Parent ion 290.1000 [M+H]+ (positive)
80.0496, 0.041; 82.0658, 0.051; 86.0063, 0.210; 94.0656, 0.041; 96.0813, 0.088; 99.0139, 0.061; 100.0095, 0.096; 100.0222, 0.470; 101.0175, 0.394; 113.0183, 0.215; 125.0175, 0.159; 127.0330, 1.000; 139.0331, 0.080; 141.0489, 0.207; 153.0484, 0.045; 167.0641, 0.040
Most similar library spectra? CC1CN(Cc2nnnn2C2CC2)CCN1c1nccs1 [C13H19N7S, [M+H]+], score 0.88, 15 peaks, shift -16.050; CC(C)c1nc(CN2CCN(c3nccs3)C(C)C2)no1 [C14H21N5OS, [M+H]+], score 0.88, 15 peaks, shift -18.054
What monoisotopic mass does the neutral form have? 289.0919
Elemental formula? C11H19N3O2S2
The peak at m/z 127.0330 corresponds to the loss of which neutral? C6H13NO2S
Common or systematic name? 4-(2-methanesulfonylethyl)-2-methyl-1-(1,3-thiazol-2-yl)piperazine
Proposed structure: CC1CN(CCS(C)(=O)=O)CCN1c1nccs1
Instrument: Bruker timsTOF Pro 2
Energy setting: 60 eV
Collision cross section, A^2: 155.8
